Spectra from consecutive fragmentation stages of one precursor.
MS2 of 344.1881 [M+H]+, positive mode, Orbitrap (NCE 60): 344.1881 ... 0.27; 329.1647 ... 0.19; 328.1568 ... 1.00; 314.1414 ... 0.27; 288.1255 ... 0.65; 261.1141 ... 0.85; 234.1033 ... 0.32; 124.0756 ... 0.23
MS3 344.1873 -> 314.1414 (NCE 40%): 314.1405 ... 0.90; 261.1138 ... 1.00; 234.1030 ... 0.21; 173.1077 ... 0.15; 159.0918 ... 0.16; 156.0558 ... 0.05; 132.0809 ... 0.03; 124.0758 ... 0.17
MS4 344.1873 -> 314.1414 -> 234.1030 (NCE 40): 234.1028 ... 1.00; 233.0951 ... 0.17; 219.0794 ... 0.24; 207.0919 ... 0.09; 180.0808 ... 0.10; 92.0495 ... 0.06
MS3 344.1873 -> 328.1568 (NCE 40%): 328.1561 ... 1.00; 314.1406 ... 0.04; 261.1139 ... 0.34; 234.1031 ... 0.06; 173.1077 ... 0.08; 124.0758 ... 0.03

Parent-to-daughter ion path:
C21H22N5+ -(C2H6)-> C19H16N5+ -(C4H4N2)-> C15H12N3+
C21H22N5+ -(CH4)-> C20H18N5+
Formula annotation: C21H21N5
Into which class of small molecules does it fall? Organoheterocyclic compounds > Diazanaphthalenes > Benzodiazines
Give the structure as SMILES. Cc1cccc(-c2[nH]c(C(C)(C)C)nc2-c2ccc3nccnc3c2)n1
